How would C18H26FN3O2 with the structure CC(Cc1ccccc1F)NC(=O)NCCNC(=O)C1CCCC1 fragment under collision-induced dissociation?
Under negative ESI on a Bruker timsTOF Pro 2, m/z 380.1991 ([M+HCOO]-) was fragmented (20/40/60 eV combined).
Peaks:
155.119 999 C8H15N2O-
198.125 616 C9H16N3O2-
334.195 430 C18H25FN3O2-
380.194 27
Collision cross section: 193.0
